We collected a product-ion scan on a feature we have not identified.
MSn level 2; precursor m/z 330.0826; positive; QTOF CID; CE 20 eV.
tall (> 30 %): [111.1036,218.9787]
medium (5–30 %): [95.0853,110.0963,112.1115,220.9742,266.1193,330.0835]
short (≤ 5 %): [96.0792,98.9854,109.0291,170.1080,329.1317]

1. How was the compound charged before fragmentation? [M+H-CH3OH]+
2. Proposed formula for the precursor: C14H20NO4S2+
3. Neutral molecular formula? C15H23NO5S2
4. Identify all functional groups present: sulfone; methoxy; sulfonamide; benzene ring
5. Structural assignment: COC1C(C)C(NS(=O)(=O)c2ccccc2S(C)(=O)=O)C1(C)C
